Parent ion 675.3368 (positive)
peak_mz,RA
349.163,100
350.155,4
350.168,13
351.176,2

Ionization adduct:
[2M+Na]+
Monoisotopic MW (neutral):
326.1743
What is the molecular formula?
C18H22N4O2
Ring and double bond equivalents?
10
Instrument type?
Bruker timsTOF Pro 2
Collision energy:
20/40/60 eV combined
CCS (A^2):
249.6
